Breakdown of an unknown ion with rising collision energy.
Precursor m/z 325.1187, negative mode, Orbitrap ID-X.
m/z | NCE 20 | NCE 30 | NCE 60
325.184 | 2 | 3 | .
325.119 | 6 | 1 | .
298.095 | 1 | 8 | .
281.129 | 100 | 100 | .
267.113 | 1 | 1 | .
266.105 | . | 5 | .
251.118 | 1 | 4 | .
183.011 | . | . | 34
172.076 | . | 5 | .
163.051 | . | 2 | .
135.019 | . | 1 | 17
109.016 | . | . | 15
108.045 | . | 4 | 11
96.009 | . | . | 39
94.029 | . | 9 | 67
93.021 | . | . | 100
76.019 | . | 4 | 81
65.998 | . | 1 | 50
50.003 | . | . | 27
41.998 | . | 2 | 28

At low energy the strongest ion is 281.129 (C17H17N2O2-), but at high energy 93.021 (C5H3NO-) outgrows it.
adduct	[M-H]-
fragments	281.129 C17H17N2O2-, 135.019 C6H3N2O2-, 109.016 C5H3NO2-, 108.045 C6H6NO-, 94.029 C5H4NO-, 93.021 C5H3NO-, 76.019 C5H2N-, 41.998 CNO-
formula	C18H18N2O4
smiles	COc1cc(C(=O)O)nc(C(=O)NCC2(c3ccccc3)CC2)c1
